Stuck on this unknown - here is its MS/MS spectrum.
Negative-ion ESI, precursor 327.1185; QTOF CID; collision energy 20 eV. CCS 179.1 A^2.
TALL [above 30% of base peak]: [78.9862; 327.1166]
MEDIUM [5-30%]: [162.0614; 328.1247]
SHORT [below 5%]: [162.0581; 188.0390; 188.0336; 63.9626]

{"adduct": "[M-H]-", "formula": "C15H21FN2O3S", "groups": "sulfone; urea; benzene ring; aryl fluoride", "smiles": "Cc1ccc(CNC(=O)NCC2(CS(C)(=O)=O)CC2)cc1F"}
